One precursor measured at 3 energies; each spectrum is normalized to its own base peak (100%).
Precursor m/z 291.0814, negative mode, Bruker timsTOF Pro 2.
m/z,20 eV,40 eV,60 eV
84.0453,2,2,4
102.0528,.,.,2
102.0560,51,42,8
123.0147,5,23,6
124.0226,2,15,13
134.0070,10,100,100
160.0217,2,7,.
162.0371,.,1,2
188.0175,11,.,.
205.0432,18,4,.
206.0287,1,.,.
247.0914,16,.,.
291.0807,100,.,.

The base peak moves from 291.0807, C14H15N2O3S-, at the lowest energy to 134.0070, C7H4NS-, at the highest.
{"adduct": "[M-H]-", "formula": "C14H16N2O3S", "smiles": "O=C(O)CCCNC(=O)CCc1nc2ccccc2s1"}
